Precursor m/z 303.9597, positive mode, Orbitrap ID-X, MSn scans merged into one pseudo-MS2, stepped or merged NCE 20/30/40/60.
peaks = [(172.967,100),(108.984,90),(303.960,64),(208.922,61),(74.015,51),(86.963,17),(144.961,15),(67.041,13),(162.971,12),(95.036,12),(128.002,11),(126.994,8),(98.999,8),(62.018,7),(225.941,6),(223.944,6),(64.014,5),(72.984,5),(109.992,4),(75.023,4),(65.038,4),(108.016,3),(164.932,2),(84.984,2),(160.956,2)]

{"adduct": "[M+H]+", "formula": "C11H7Cl2NO3S", "groups": "benzene ring, pyridine, aryl chloride", "name": "1-[(2,5-dichlorophenyl)sulfonyl]-2(1H)-pyridinone", "smiles": "O=c1ccccn1S(=O)(=O)c1cc(Cl)ccc1Cl"}
